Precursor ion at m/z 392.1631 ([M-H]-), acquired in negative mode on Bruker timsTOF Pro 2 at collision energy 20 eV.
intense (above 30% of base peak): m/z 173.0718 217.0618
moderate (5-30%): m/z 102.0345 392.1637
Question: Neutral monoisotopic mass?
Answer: 393.1689
Question: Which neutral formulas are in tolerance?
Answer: C21H28ClNO4 (-0.8 ppm), C20H28FN3S2 (-1.3 ppm), C22H23N3O4 (+3.9 ppm), C19H27ClF3NO2 (+5.4 ppm); 97 CHNOPSFCl formulas within 10 ppm
Question: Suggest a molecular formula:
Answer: C22H23N3O4
Question: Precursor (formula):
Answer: C22H22N3O4-
Question: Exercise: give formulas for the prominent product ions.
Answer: 217.0618 C11H9N2O3-; 173.0718 C10H9N2O-; 102.0345 C7H4N-
Question: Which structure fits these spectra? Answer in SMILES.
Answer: CCc1cccc(C)c1NC(=O)COC(=O)c1nn(CC)c(=O)c2ccccc12
